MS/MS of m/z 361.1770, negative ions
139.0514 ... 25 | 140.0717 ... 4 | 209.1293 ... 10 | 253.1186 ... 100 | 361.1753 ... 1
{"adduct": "[M-H]-", "formula": "C19H26N2O5", "fragments": "253.1186 C12H17N2O4-; 209.1293 C11H17N2O2-; 140.0717 C7H10NO2-; 139.0514 C6H7N2O2-", "smiles": "c1cccc(COC(=O)N2CCCC2C(=O)NC(CC(C)C)C(=O)O)c1", "name": "Prolylleucine", "instrument": "Orbitrap ID-X", "collision_energy": "NCE 20"}
